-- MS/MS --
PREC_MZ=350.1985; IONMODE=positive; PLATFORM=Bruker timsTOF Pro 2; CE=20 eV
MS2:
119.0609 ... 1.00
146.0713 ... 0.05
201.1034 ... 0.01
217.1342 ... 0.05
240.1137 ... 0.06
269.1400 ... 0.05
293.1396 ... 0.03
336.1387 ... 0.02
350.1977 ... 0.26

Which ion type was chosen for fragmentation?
[M+H]+
Interpret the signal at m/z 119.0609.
C7H7N2+
Fragment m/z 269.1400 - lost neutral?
C5H7N
Chemical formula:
C20H23N5O
Annotation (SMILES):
Cn1cc(CNCC2CC(=O)N(C3CC3)C2c2cccnc2)cc1C#N
